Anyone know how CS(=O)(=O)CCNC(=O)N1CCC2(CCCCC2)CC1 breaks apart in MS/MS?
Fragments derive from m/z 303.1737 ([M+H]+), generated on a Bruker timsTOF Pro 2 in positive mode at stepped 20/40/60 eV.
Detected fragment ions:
S [> 30 %]	180.139, 303.174
M [5–30 %]	81.071, 95.086
W [≤ 5 %]	79.055, 100.076, 109.102, 152.107, 152.144, 154.160
CCS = 171.3
